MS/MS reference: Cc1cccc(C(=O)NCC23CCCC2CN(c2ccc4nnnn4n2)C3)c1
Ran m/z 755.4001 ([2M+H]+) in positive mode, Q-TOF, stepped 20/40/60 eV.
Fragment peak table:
DOMINANT, >30%: [378.2050 [C20H24N7O+]]
INTERMEDIATE, 5-30%: [322.1924, 119.0501 [C8H7O+]]
MINOR, <5%: [187.1237 [C12H15N2+], 175.1235]
